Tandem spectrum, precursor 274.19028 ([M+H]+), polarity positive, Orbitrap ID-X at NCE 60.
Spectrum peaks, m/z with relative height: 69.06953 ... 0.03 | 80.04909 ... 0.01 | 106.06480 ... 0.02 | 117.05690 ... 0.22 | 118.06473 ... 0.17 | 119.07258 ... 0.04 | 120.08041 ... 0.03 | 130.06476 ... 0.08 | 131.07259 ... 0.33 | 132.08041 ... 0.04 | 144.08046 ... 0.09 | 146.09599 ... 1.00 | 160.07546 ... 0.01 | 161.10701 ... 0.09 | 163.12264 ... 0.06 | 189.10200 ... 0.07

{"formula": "C16H23N3O", "smiles": "O=C(NC1CCCC1)N1CCC(c2ccccn2)CC1"}
